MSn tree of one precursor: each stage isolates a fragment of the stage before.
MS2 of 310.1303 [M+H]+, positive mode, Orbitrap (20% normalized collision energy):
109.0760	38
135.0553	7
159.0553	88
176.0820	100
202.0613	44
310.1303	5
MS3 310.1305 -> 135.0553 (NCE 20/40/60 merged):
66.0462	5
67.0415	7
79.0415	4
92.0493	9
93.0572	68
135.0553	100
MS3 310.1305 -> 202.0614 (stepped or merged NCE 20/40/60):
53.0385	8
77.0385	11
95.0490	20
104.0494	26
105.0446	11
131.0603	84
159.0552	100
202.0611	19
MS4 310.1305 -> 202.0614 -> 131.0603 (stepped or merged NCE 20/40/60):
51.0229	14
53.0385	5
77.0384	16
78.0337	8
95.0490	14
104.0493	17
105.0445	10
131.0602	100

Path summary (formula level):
C16H16N5O2+ -(C9H9N3O)-> C7H7N2O+
C16H16N5O2+ -(C6H8N2)-> C10H8N3O2+ -(C2HNO2)-> C8H7N2+
1. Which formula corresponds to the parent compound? C16H15N5O2
2. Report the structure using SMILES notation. O=C(NCc1cccnc1)NCc1nccnc1-c1ccco1
